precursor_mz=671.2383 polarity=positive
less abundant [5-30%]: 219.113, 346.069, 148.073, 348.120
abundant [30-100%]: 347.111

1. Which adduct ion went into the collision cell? [2M+Na]+
2. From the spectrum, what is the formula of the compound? C16H21ClN2O3
3. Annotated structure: O=C(N)C1CC(C)CCN1C(=O)C(C)Oc1cccc(Cl)c1
4. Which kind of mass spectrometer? Bruker timsTOF Pro 2
5. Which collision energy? 60 eV
6. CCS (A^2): 251.1
